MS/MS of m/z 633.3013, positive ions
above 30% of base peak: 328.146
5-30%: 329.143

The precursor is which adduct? [2M+Na]+
Which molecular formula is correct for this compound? C16H23N3OS
Peak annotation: 328.146 C16H23N3NaOS+
Sum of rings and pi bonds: 7
Instrument: Bruker timsTOF Pro 2
Collision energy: 20 eV
CCS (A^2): 246.5
